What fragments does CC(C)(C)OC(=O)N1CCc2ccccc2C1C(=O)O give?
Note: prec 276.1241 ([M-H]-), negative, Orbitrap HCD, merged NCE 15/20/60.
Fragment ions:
- TALL (over 30%): 146.0602 [C9H8NO-]
- MEDIUM (5 to 30%): 232.1331 [C14H18NO2-], 175.0629 [C10H9NO2-], 130.0654 [C9H8N-], 119.0495 [C8H7O-], 117.0550, 73.0652 [C4H9O-], 57.0340 [C3H5O-]
- SHORT (up to 5%): 276.1227 [C15H18NO4-], 246.1124 [C14H16NO3-], 176.0706 [C10H10NO2-], 172.0395 [C10H6NO2-], 133.0499, 128.0498 [C9H6N-], 75.9795, 41.9980 [CNO-]
